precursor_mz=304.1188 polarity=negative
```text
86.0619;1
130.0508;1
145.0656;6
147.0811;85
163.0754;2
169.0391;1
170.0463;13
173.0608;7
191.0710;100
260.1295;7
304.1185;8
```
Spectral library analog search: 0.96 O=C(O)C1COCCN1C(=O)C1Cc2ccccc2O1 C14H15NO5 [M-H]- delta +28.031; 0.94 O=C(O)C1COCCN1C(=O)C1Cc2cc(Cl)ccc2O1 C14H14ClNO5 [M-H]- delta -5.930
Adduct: [M-H]-
Candidate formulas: C16H19NO5 (-0.8 ppm), C9H22ClF2N5S (+2.7 ppm), C12H15N7O3 (+8.0 ppm); 31 CHNOPSFCl formulas within 10 ppm
Top-ranked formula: C16H19NO5
Which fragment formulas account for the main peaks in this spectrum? 260.1295 C15H18NO3-, 173.0608 C11H9O2-, 170.0463 C7H8NO4-, 147.0811 C10H11O-, 145.0656 C10H9O-
What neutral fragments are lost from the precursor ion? CO2 (carbon dioxide) to 260.1295
Suggested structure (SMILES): Cc1cc2c(cc1C)OC(C(=O)N1CCOCC1C(=O)O)C2
Compound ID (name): 4-(5,6-dimethyl-2,3-dihydro-1-benzofuran-2-carbonyl)morpholine-3-carboxylic acid
Which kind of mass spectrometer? Bruker timsTOF Pro 2
Collision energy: stepped 20/40/60 eV
CCS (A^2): 181.5
